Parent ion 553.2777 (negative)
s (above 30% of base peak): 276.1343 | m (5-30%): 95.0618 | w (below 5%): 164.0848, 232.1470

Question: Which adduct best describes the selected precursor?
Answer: [2M-H]-
Question: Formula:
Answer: C14H19N3O3
Question: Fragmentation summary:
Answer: 276.1343 C14H18N3O3-; 232.1470 C13H18N3O-; 164.0848 C8H10N3O-; 95.0618 C5H7N2-
Question: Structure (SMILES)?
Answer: Cc1cn(C)nc1C(=O)NC1CC2CC(C(=O)O)CC21
Question: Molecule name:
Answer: rac-(1R,5R,6S)-6-(1,4-dimethyl-1H-pyrazole-3-amido)bicyclo[3.2.0]heptane-3-carboxylic acid
Question: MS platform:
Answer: Bruker timsTOF Pro 2
Question: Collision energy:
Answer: 60 eV
Question: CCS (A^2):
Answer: 229.4
